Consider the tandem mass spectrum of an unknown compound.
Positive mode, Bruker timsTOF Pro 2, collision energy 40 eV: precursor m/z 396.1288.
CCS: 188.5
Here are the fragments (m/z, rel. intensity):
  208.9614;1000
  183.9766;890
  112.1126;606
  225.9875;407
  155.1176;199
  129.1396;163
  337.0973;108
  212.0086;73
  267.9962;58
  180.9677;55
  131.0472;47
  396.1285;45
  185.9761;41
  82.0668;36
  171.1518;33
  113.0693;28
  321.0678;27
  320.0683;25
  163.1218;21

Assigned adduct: [M+H]+. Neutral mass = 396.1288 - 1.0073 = 395.1215 Da.
The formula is C18H26BrN3O2 (+1.7 ppm, RDBE 7).
Fragments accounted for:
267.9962 C11H11BrNO2+, loss of C7H16N2
225.9875 C9H9BrNO+, loss of C9H18N2O
212.0086 C9H11BrN+, loss of C9H16N2O2
208.9614 C9H6BrO+, loss of C9H21N3O
183.9766 C7H7BrN+, loss of C11H20N2O2
180.9677 C8H6Br+, loss of C10H21N3O2
155.1176 C8H15N2O+, loss of C10H12BrNO
129.1396 C7H17N2+, loss of C11H10BrNO2
112.1126 C7H14N+, loss of C11H13BrN2O2
Portions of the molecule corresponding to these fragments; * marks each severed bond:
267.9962 *C(=O)CC(NC(C)=O)c1ccc(Br)cc1
225.9875 *C(NC(C)=O)c1ccc(Br)cc1
208.9614 *C(=O)CC(*)c1ccc(Br)cc1
183.9766 *NC(*)c1ccc(Br)cc1
Verdict: CC(=O)NC(CC(=O)N1CCCC(C(C)N)C1)c1ccc(Br)cc1 (formula C18H26BrN3O2).
